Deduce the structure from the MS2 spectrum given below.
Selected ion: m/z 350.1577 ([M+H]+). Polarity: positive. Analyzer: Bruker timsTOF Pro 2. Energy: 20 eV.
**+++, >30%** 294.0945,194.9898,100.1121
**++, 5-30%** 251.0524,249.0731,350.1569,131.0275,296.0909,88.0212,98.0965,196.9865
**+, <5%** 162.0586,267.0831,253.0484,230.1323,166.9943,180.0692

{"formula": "C14H27N3O3S2", "smiles": "C1(C)CCCN(S(=O)(=O)N2CSCC2C(=O)NC(C)(C)C)C1"}
